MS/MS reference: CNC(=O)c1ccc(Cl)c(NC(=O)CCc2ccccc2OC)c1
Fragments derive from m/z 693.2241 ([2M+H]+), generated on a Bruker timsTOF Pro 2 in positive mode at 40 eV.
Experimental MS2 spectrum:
**S (over 30%)** 185.048 [C8H10ClN2O+]
**M (5 to 30%)** 121.066 [C8H9O+], 135.081 [C9H11O+], 163.076 [C10H11O2+], 347.116 [C18H20ClN2O3+]
